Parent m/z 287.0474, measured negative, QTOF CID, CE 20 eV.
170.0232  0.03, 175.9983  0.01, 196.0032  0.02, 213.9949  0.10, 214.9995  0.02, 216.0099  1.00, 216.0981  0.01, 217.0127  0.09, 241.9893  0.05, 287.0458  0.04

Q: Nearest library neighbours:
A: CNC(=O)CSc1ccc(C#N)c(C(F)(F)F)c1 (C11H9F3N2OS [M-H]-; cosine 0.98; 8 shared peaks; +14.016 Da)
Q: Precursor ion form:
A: [M-H]-
Q: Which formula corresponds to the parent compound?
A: C12H11F3N2OS
Q: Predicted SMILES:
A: CCNC(=O)CSc1ccc(C#N)c(C(F)(F)F)c1
